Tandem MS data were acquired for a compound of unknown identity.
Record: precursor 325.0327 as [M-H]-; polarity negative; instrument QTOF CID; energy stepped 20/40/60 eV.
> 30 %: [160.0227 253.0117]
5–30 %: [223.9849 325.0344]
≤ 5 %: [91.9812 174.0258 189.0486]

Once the [M-H]- adduct is accounted for, M = 325.0327 + 1.0073 = 326.0400 Da.
Exam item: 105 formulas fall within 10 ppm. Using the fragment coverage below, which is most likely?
C11H14ClF2N2O3P +0.3 ppm, 100%
C11H8F2N6O2S +0.7 ppm, 100%
C13H14N2O4S2 +1.5 ppm, 100%
C9H10F3N4O4P +2.5 ppm, 100%
C11H16FO6PS +3.2 ppm, 100%
Tie-break: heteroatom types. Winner C13H14N2O4S2 (+1.5 ppm, RDBE 8); runner-up C11H8F2N6O2S needs more element kinds.
Which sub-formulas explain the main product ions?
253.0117 C10H9N2O2S2-, loss of C3H4O2
223.9849 C9H6NO2S2-, loss of C4H7NO2
160.0227 C9H6NS-, loss of C4H7NO4S
Answer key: 2-(N-methyl-2-phenyl-1,3-thiazole-4-sulfonamido)propanoic acid (C13H14N2O4S2); SMILES CC(C(=O)O)N(C)S(=O)(=O)c1csc(-c2ccccc2)n1
